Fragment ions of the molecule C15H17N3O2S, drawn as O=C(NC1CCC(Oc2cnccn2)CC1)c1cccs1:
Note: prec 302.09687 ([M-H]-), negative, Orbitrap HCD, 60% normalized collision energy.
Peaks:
Peak m/z = 41.99803, 57.97514, 109.04015, 141.01221, 145.07645, 155.02774, 228.11334
I(rel) = 7, 29, 19, 17, 100, 10, 7
assignment = CNO-, -, C5H5N2O-, -, C9H9N2-, -, -
